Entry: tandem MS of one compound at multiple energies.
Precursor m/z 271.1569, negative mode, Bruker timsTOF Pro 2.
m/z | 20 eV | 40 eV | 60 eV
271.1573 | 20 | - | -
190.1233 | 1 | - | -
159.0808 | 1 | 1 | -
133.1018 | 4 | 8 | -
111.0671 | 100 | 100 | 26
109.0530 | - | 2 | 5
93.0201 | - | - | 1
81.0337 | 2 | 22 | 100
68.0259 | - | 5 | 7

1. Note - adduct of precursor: [M-H]-
2. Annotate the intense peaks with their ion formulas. 111.0671 C4H7N4-
3. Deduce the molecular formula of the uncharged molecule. C15H20N4O
4. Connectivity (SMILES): Cc1cc(C)c(CC(=O)N(C)Cc2nnc[nH]2)c(C)c1
